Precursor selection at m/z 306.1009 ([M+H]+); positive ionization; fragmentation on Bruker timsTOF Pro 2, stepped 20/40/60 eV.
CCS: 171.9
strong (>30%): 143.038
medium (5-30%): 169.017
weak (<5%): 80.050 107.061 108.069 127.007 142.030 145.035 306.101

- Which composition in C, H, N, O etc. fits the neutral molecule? C15H16ClN3O2
- Which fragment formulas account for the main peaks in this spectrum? 169.017 C7H6ClN2O+, 143.038 C6H8ClN2+, 108.069 C6H8N2+
- Molecular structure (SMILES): Cc1nccc(NC(=O)NC(CO)c2ccccc2)c1Cl
